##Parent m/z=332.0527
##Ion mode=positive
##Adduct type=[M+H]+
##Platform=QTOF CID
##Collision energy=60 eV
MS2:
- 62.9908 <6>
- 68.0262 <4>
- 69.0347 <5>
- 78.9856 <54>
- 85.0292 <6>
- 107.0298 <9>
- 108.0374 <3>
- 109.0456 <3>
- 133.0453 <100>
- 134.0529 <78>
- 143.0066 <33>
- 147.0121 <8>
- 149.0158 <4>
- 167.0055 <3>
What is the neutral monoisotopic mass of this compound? 331.0445. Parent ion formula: C14H16ClFNO3S+. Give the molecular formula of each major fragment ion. 134.0529 C9H7F+, 133.0453 C9H6F+, 78.9856 CH3O2S+. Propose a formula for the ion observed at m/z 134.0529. C9H7F+. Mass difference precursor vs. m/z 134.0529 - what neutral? C5H9ClNO3S. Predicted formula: C14H15ClFNO3S. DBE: 7. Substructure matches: amide; benzene ring; aryl fluoride; aryl chloride. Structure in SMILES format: CS(=O)(=O)C1(C(=O)NC2CC2c2c(F)cccc2Cl)CC1.
